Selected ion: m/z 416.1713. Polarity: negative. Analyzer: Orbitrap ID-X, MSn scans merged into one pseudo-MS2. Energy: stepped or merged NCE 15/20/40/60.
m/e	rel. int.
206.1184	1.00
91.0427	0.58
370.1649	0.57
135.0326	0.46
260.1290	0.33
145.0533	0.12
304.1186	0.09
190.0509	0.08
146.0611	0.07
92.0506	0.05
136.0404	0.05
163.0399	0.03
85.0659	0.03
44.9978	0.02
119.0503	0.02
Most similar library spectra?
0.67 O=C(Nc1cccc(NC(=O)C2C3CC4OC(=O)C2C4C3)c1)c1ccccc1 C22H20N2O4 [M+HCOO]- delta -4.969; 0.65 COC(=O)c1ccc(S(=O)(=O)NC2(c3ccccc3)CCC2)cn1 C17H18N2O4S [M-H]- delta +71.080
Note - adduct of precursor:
[M+HCOO]-
What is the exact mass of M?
371.1733
What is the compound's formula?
C21H25NO5
What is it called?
pentyl 4-{[(2-oxohexahydro-2H-3,5-methanocyclopenta[b]furan-7-yl)carbonyl]amino}benzoate
Proposed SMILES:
CCCCCOC(=O)c1ccc(NC(=O)C2C3CC4OC(=O)C2C4C3)cc1
